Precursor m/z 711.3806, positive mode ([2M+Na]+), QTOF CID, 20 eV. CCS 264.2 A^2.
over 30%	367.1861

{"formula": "C17H24N6O2"}
